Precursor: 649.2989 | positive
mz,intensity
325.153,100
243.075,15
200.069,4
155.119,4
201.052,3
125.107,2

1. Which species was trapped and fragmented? [2M+H]+
2. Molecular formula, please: C17H19F3N2O
3. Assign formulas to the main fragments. 155.119 C8H15N2O+
4. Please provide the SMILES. c1c(C#CCNC(=O)NC2CCCCC2)cccc1C(F)(F)F
5. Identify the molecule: 1-cyclohexyl-3-{3-[3-(trifluoromethyl)phenyl]prop-2-yn-1-yl}urea
6. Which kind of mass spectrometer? Bruker timsTOF Pro 2
7. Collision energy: 40 eV
8. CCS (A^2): 255.9
